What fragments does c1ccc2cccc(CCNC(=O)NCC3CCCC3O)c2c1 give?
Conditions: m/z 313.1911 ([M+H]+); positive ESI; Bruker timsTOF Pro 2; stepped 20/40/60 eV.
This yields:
{155.0861 / 100 (C12H11+); 116.1077 / 79 (C6H14NO+); 98.0970 / 57 (C6H12N+); 81.0707 / 40 (C6H9+); 295.1813 / 35 (C19H23N2O+); 172.1129 / 25 (C12H14N+); 153.0705 / 17 (C12H9+); 79.0551 / 11 (C6H7+); 154.0780 / 9 (C12H10+); 313.1925 / 9 (C19H25N2O2+); 129.0702 / 7 (C10H9+); 127.0549 / 7 (C10H7+)}
Collision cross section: 167.4
